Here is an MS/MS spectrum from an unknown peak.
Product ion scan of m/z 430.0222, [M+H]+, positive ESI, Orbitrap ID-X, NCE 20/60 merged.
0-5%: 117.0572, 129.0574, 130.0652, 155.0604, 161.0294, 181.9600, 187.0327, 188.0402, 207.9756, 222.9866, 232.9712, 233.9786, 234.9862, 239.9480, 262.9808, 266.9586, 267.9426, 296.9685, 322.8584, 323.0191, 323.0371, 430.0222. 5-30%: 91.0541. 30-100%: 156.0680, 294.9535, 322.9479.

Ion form [M+H]+; neutral M computed as 430.0222 - 1.0073 = 429.0149.
Allowing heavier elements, C19H16BrN3O2S fits at +0.6 ppm (RDBE 13).
Identify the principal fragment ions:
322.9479 C12H8BrN2O2S+, loss of C7H9N
294.9535 C11H8BrN2OS+, loss of C8H9NO
266.9586 C10H8BrN2S+, loss of C9H9NO2
188.0402 C10H8N2S+, loss of C9H9BrNO2
91.0541 C7H7+, loss of C12H10BrN3O2S; benzyl/tropylium
Substructure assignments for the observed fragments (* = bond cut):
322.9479 *C(=O)CSc1nccn(-c2ccc(Br)cc2)c1=O
294.9535 *CSc1nccn(-c2ccc(Br)cc2)c1=O
91.0541 *Cc1ccccc1
ID: O=C(CSc1nccn(-c2ccc(Br)cc2)c1=O)NCc1ccccc1  FORMULA: C19H16BrN3O2S
